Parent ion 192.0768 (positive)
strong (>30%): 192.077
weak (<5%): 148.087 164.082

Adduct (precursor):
[M+H]+
Formulas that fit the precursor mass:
C9H9N3O2 (+0.2 ppm)
Composition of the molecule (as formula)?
C9H9N3O2
Rings/DBs:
7
Best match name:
1,3-dimethyl-1H-pyrazolo[3,4-b]pyridine-5-carboxylic acid
Enter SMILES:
Cc1nn(C)c2ncc(C(=O)O)cc12
Instrument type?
Orbitrap ID-X
Which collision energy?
20% (normalized)
